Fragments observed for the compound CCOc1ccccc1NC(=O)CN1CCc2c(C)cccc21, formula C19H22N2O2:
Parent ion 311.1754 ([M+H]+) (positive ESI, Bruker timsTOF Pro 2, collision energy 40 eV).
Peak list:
ABUNDANT [above 30% of base peak]	146.0969
LESS ABUNDANT [5-30%]	130.0655 131.0732
CCS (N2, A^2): 177.9
